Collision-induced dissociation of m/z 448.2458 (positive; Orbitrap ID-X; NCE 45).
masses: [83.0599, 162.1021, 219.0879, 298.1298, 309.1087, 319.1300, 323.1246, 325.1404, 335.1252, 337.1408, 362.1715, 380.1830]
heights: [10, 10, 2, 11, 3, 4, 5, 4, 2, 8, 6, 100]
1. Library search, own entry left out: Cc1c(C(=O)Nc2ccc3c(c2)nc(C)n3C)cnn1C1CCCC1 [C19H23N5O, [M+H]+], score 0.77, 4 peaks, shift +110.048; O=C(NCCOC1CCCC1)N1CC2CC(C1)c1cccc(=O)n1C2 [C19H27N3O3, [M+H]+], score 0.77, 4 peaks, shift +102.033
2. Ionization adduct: [M+H]+
3. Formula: C24H29N7O2
4. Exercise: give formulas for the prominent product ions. 380.1830 C19H22N7O2+; 162.1021 C9H12N3+; 83.0599 C4H7N2+
5. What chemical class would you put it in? Piperazines
6. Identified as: Palbociclib
7. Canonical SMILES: CC(=O)c1c(C)c2cnc(Nc3ccc(N4CCNCC4)cn3)nc2n(C2CCCC2)c1=O
